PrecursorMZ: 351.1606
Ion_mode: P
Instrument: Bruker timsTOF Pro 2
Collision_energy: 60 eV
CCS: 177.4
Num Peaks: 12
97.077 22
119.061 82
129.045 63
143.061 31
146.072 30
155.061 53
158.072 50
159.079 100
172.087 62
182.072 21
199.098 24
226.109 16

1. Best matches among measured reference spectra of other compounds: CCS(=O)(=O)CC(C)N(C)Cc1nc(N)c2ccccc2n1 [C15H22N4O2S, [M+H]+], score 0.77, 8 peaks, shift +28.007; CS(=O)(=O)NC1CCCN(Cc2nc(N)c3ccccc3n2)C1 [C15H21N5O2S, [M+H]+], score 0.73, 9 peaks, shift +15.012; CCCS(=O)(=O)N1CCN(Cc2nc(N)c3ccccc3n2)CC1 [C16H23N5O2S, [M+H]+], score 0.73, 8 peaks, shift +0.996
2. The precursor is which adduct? [M+H]+
3. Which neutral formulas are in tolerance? C15H22N6O2S (+2.4 ppm), C14H23F5O4 (+4.8 ppm), C9H25Cl2FN8O (+5.9 ppm); 67 CHNOPSFCl formulas within 10 ppm
4. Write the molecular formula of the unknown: C15H22N6O2S
5. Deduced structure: CN(C)S(=O)(=O)N1CCN(Cc2nc(N)c3ccccc3n2)CC1
